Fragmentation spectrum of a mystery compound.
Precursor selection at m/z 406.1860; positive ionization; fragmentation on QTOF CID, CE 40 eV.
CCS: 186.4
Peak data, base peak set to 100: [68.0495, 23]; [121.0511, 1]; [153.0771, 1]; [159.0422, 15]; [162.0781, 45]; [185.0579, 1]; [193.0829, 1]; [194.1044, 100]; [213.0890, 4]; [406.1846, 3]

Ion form [M+H]+; neutral M computed as 406.1860 - 1.0073 = 405.1787.
Formula: C20H22F3N5O, +2.7 ppm, RDBE 11 (one of 106 candidates at 10 ppm).
Peak-by-peak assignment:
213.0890 C12H12F3+, loss of C8H11N5O
194.1044 C8H12N5O+, loss of C12H11F3
159.0422 C8H6F3+, loss of C12H17N5O
68.0495 C4H6N+, loss of C16H17F3N4O
Bond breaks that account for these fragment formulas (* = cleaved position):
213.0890 *C1CCCC1c1ccc(C(F)(F)F)cc1
194.1044 *N(C)c1cc(COC)nc2ncnn12
159.0422 *C(*)c1ccc(C(F)(F)F)cc1
Structure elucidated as COCc1cc(N(C)C2CCCC2c2ccc(C(F)(F)F)cc2)n2ncnc2n1; its formula is C20H22F3N5O.
